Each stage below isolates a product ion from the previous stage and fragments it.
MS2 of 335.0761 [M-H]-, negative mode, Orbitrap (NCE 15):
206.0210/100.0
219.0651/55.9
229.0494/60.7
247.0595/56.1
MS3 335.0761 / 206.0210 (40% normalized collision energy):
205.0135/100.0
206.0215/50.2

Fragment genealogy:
C16H15O8-, minus C6H9O3 gives C10H6O5-
{"formula": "C16H16O8", "smiles": "O=C1c2cccc(O)c2C(=O)C2(O)C(C)OC(CC(=O)O)CC12O", "name": "Nanaomycin F"}
